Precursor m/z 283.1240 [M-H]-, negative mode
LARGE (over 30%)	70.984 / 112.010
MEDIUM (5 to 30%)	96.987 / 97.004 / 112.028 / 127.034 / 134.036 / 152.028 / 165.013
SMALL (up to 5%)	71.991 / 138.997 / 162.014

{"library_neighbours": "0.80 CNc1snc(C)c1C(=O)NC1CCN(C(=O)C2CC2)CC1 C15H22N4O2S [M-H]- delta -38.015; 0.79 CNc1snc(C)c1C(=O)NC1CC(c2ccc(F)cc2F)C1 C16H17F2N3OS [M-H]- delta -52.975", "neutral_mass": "284.1307", "formula": "C12H20N4O2S", "precursor_ion": "C12H19N4O2S-", "groups": "amide", "smiles": "CNC(=O)C(NC(=O)c1c(C)nsc1NC)C(C)C", "instrument": "Bruker timsTOF Pro 2", "collision_energy": "60 eV", "ccs": "166.6"}
